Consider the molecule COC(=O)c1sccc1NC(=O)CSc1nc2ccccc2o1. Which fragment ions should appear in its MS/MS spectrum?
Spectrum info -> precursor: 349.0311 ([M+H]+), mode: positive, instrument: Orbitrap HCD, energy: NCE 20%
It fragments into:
large (30-100%): [192.011 [C9H6NO2S+]]
medium (5-30%): [132.044 164.016 [C8H6NOS+] 317.005 [C14H9N2O3S2+] 349.031 [C15H13N2O4S2+]]
small (0-5%): [151.980 [C6H2NO2S+] 198.022 [C8H8NO3S+]]
